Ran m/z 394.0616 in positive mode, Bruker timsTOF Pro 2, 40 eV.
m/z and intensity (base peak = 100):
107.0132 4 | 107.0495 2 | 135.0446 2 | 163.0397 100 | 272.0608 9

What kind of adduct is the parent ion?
[M+H]+
Q: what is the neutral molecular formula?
C19H17Cl2NO4
Suggested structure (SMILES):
O=C(c1cccc2c1OCCO2)N1CCOC(c2ccc(Cl)c(Cl)c2)C1
